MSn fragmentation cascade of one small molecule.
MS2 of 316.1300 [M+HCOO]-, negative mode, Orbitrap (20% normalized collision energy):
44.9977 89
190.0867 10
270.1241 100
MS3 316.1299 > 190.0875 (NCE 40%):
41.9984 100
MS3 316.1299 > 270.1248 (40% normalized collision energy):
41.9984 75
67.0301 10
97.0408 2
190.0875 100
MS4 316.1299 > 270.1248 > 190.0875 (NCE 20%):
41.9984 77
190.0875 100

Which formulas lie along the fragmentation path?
C16H18N3O4- -(C5H6N2O2)-> C11H12NO2-
C16H18N3O4- -(CH2O2)-> C15H16N3O2- -(C4H4N2)-> C11H12NO2-
formula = C15H17N3O2
smiles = CC1(C)COc2ccc(C(=O)NCc3ccn[nH]3)cc21
